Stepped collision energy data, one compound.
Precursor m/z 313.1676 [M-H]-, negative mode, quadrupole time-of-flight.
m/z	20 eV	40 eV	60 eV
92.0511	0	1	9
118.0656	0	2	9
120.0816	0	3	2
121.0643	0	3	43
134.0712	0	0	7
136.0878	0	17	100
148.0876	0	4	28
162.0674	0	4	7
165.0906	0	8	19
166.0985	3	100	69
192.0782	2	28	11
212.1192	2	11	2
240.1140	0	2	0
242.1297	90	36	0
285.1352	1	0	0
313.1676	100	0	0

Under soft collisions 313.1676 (C17H21N4O2-) leads; under hard collisions 136.0878 (C7H10N3-) leads.
Q: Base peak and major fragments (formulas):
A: 242.1297 C14H16N3O-; 192.0782 C9H10N3O2-; 166.0985 C8H12N3O-; 148.0876 C8H10N3-; 136.0878 C7H10N3-
Q: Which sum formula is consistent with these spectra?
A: C17H22N4O2
Q: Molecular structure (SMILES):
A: c1(C2CCOCC2)nnc(CC(=O)N(CC)c2ccccc2)[nH]1
